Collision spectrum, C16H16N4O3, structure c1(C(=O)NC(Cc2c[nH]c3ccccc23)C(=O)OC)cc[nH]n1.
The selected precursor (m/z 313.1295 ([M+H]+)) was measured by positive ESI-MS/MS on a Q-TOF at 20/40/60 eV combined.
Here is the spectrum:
95.0241 95
115.0547 15
117.0577 7
130.0657 27
132.0811 15
136.0507 4
142.0657 14
143.0728 10
144.0449 7
145.0522 6
158.0842 8
159.0922 22
160.0761 29
170.0603 19
202.0869 28
206.0841 9
207.0890 6
235.0982 50
236.0902 24
253.1089 100
